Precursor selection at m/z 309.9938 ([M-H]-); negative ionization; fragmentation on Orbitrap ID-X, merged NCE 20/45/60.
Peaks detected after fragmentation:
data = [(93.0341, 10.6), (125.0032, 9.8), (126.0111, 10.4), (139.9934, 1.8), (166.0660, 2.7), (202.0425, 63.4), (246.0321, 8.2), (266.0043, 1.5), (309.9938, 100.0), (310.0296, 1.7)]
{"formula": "C13H10ClNO4S", "smiles": "O=C(O)c1ccc(S(=O)(=O)Nc2ccc(Cl)cc2)cc1"}
